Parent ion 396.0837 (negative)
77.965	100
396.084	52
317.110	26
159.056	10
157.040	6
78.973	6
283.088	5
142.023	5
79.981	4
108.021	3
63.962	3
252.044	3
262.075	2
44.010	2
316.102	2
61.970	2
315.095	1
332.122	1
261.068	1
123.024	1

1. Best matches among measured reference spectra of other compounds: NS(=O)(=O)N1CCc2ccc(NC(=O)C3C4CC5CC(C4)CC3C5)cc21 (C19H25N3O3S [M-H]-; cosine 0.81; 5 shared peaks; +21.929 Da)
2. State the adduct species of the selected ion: [M-H]-
3. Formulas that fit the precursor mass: C17H17F2N3O4S (+0.5 ppm), C20H11N7O3 (-3.4 ppm), C14H24ClF4NOS2 (-3.6 ppm); 90 CHNOPSFCl formulas within 5 ppm
4. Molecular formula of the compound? C17H17F2N3O4S
5. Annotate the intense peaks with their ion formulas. 317.110 C17H15F2N2O2-, 159.056 C9H7N2O-, 157.040 C9H5N2O-, 78.973 HNO2S-, 77.965 NO2S-
6. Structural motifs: amide, methoxy, aniline nitrogen, sulfonamide, benzene ring
7. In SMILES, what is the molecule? COc1ccc(C(F)(F)C(=O)Nc2ccc3c(c2)N(S(N)(=O)=O)CC3)cc1
8. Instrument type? Orbitrap ID-X
9. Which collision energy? NCE 20/30/60 merged
